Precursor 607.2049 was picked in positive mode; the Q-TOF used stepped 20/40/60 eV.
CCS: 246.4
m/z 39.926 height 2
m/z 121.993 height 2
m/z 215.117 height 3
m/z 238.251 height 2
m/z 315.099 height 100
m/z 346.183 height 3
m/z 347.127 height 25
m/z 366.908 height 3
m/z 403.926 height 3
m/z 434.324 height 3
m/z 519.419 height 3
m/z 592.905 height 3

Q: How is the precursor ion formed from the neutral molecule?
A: [2M+Na]+
Q: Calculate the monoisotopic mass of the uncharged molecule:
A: 292.1091
Q: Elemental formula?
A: C14H17ClN4O
Q: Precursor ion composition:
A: C28H34Cl2N8NaO2+
Q: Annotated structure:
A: N(C(=O)c1cc[nH]n1)C(CN(C)C)c1ccc(Cl)cc1
